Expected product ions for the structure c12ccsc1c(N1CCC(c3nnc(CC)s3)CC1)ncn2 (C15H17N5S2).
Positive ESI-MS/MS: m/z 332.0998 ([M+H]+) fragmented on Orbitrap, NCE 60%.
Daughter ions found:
82.065, 0.03 C5H8N+
93.057, 0.03
114.037, 0.02
126.037, 0.03 C6H8NS+
137.017, 0.03 C6H5N2S+
152.028, 0.03 C6H6N3S+
153.048, 0.02 C7H9N2S+
155.064, 0.12 C7H11N2S+
164.028, 1.00 C7H6N3S+
165.035, 0.04 C7H7N3S+
166.056, 0.02 C8H10N2S+
177.036, 0.02 C8H7N3S+
178.043, 0.04 C8H8N3S+
181.079, 0.36 C9H13N2S+
190.043, 0.04 C9H8N3S+
216.059, 0.05 C11H10N3S+
218.075, 0.33 C11H12N3S+
245.086, 0.40
289.058, 0.04 C13H13N4S2+
332.100, 0.19 C15H18N5S2+
